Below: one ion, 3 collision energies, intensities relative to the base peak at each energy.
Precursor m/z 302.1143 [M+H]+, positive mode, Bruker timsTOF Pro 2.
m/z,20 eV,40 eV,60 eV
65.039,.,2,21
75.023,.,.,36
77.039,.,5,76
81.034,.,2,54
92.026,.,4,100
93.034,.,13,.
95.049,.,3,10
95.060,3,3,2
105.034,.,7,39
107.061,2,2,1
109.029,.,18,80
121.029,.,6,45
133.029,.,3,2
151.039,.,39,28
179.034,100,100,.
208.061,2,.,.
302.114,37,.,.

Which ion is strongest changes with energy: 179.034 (C9H7O4+) at the low end, 92.026 (C4H2N3+) at the high end.
- Assigned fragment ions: 179.034 C9H7O4+, 151.039 C8H7O3+, 121.029 C7H5O2+, 105.034 C7H5O+, 93.034 C6H5O+, 92.026 C4H2N3+, 77.039 C6H5+, 75.023 C6H3+
- Which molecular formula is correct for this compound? C15H15N3O4
- Assigned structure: C(Oc1cccc(C(=O)N2CCc3[nH]ncc3C2)c1)C(=O)O
- Which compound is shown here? 2-(3-{1H,4H,5H,6H,7H-pyrazolo[4,3-c]pyridine-5-carbonyl}phenoxy)acetic acid
